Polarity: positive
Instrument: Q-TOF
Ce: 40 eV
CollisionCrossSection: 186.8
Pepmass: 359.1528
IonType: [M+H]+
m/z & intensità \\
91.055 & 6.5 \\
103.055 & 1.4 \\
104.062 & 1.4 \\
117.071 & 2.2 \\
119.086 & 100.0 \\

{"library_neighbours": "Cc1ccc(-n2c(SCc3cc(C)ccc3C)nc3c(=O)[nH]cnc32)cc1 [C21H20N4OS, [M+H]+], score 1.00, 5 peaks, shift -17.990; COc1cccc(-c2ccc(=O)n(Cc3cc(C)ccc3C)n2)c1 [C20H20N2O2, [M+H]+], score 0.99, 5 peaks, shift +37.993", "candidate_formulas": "C20H23ClN2O2 (+2.0 ppm), C15H24Cl2N6 (+4.4 ppm), C16H21F3N4S (+4.5 ppm); 76 CHNOPSFCl formulas within 10 ppm", "formula": "C20H23ClN2O2", "groups": "amide; tertiary amine; benzene ring; pyrrolidine; furan; aryl chloride", "smiles": "Cc1cccc(C)c1CN1CC2CN(C(=O)c3ccc(Cl)o3)CC2C1"}
